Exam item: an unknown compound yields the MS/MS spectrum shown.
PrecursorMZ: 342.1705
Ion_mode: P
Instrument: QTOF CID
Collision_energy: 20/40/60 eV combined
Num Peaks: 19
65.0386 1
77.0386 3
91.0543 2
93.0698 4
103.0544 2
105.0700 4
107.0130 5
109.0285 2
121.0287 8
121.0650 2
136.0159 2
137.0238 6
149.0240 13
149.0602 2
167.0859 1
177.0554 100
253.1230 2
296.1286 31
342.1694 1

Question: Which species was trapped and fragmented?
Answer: [M+H]+
Question: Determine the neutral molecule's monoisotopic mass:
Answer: 341.1627
Question: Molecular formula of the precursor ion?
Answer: C20H24NO4+
Question: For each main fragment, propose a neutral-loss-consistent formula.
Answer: 296.1286 C18H18NO3+, 177.0554 C10H9O3+, 149.0240 C8H5O3+, 137.0238 C7H5O3+, 121.0287 C7H5O2+
Question: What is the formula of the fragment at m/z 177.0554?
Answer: C10H9O3+
Question: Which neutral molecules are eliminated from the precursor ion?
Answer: C2H6O (ethanol) to 296.1286
Question: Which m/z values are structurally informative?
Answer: 91.0543 = benzyl/tropylium, 77.0386 = phenyl
Question: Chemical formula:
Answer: C20H23NO4
Question: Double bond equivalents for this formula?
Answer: 10
Question: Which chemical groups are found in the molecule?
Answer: amide, benzene ring
Question: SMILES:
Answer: CCOCc1ccccc1CNC(=O)c1ccc2c(c1)OCCCO2
Question: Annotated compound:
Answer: N-{[2-(ethoxymethyl)phenyl]methyl}-3,4-dihydro-2H-1,5-benzodioxepine-7-carboxamide
